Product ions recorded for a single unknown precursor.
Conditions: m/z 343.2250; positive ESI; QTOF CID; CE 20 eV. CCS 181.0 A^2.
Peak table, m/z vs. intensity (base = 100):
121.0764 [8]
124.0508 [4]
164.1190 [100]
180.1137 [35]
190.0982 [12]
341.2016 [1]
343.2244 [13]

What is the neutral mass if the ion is [M+H]+? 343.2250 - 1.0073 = 342.2177 Da.
Searched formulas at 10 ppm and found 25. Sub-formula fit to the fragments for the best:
C15H27FN6O2 -0.7 ppm, 99%
C20H29F3O +2.0 ppm, 95%
C18H26N6O +2.7 ppm, 99%
C22H30O3 -5.2 ppm, 95%
Result: C18H26N6O (+2.7 ppm, RDBE 9). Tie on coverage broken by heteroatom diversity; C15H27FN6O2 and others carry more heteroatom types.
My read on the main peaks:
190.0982 C10H12N3O+, loss of C8H15N3
180.1137 C9H14N3O+, loss of C9H13N3
164.1190 C9H14N3+, loss of C9H13N3O
124.0508 C5H6N3O+, loss of C13H21N3
121.0764 C7H9N2+, loss of C11H18N4O
Output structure CCC(C)n1ncc(NC(=O)N2CCN(c3ccccn3)CC2)c1C, formula C18H26N6O.
